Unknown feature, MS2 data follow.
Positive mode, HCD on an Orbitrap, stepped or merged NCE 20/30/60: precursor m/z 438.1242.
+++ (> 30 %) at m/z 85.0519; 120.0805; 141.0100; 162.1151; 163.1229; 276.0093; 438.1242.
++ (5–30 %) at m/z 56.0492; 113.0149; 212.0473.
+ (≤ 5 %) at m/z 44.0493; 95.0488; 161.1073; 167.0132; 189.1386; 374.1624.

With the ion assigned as [M+H]+, the free molecule has mass 438.1242 - 1.0073 = 437.1169.
5 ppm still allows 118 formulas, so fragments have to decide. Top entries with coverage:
C17H26F2N3O2PS2 -0.7 ppm, 100%
C19H24N3O5PS -1.2 ppm, 100%
C20H24ClN3O4S -1.6 ppm, 100%
Although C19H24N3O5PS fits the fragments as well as C20H24ClN3O4S does, the formula is C20H24ClN3O4S (-1.6 ppm, RDBE 10).
Fragment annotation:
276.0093 C10H11ClNO4S+, loss of C10H14N2
163.1229 C10H15N2+, loss of C10H10ClNO4S
162.1151 C10H14N2+, loss of C10H11ClNO4S
141.0100 C7H6ClO+, loss of C13H19N3O3S
120.0805 C8H10N+, loss of C12H15ClN2O4S
Correct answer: O=C(COc1ccc(Cl)cc1)NCCS(=O)(=O)N1CCN(c2ccccc2)CC1 with formula C20H24ClN3O4S
